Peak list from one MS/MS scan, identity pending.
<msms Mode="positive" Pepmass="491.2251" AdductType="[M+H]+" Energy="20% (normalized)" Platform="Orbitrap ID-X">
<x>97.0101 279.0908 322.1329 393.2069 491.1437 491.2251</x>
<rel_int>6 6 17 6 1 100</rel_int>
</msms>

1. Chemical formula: C23H34N6O2S2
2. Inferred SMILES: CCCCN(CCNC(=O)C1CCCN(c2nnc(N3CCCC3=O)s2)C1)Cc1cccs1
